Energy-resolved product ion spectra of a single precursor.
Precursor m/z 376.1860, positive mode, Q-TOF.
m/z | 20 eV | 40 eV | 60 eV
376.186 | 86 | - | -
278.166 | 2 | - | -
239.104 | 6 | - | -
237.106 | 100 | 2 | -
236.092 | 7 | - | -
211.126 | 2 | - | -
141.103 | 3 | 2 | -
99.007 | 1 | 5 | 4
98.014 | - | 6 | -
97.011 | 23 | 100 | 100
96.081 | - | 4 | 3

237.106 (C12H17N2OS+) rules the low-energy spectrum, and 97.011 (C5H5S+) rules the high-energy one.
Adduct: [M+H]+
Fragments: 237.106 C12H17N2OS+; 97.011 C5H5S+
Formula: C20H26FN3OS
Smiles: c1ccc(CCNC(=O)NCC2CCN(Cc3cccs3)CC2)c(F)c1
